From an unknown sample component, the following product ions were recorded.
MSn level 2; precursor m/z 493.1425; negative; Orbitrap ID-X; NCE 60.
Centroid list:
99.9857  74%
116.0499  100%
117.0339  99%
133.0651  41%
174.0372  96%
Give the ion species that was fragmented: [M-H]-. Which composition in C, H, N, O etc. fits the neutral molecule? C26H26N2O6S. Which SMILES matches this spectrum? CC1(C)SC2C(NC(=O)C(C(=O)Oc3ccc4c(c3)CCC4)c3ccccc3)C(=O)N2C1C(=O)O. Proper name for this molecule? Carindacillin.
